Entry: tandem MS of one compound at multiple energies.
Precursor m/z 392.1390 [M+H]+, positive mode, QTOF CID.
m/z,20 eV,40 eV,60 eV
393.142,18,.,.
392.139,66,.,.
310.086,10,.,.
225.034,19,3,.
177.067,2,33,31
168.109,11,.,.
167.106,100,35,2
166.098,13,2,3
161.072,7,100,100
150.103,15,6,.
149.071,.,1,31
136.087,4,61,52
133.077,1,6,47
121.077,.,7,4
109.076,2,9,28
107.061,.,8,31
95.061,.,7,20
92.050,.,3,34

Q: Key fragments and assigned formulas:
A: 166.098 C8H12N3O+; 161.072 C9H9N2O+; 150.103 C8H12N3+; 149.071 C8H9N2O+; 136.087 C7H10N3+; 133.077 C8H9N2+; 109.076 C6H9N2+; 107.061 C6H7N2+
Q: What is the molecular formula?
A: C17H21N5O4S
Q: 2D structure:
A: O=S(=O)(c1ccc2c(c1)n(C)c(=O)n2C)N1CCOC(c2cnn(C)c2)C1
